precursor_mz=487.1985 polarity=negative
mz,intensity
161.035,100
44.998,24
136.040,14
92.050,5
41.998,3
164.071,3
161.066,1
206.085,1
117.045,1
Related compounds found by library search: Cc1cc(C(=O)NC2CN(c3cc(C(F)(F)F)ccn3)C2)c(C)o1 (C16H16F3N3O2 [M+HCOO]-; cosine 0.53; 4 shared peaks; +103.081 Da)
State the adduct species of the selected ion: [M+HCOO]-
Mass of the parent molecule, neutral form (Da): 442.2005
Formulas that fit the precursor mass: C26H26N4O3 (-0.4 ppm), C26H34O2S2 (+0.6 ppm), C23H35FO3S2 (-2.0 ppm), C23H27FN4O4 (-3.0 ppm); 77 CHNOPSFCl formulas within 5 ppm
Molecular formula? C26H26N4O3
What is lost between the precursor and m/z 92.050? C21H21N3O5
What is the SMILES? CCOC(=O)c1ccccc1NC(=O)NCC(c1cccnc1)c1cn(C)c2ccccc12
Chemical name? ETHYL 2-({[2-(1-METHYL-1H-INDOL-3-YL)-2-(PYRIDIN-3-YL)ETHYL]CARBAMOYL}AMINO)BENZOATE
Instrument: Orbitrap ID-X
CE: NCE 60%
